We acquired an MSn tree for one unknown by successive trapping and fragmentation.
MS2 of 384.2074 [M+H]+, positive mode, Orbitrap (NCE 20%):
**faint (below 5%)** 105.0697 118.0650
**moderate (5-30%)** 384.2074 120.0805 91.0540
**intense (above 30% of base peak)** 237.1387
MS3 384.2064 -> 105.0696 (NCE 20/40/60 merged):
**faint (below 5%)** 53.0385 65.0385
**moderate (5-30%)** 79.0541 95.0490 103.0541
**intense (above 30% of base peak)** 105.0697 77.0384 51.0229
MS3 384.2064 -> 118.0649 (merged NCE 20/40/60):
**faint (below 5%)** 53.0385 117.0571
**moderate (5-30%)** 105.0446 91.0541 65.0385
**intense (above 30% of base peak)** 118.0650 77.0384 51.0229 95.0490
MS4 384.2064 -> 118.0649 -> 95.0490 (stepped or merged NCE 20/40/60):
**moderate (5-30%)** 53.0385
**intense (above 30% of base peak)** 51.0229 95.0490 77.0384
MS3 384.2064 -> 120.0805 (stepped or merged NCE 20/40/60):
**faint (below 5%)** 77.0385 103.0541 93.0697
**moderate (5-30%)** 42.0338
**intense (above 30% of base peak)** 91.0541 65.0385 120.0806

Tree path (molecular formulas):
C25H26N3O+ -(C17H17N3O)-> C8H9+
C25H26N3O+ -(C17H18N2O)-> C8H8N+
C25H26N3O+ -(C17H16N2O)-> C8H10N+
1. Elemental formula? C25H25N3O
2. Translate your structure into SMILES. CC(=NN1C(=O)CN(Cc2ccccc2)C1c1ccc(C)cc1)c1ccccc1
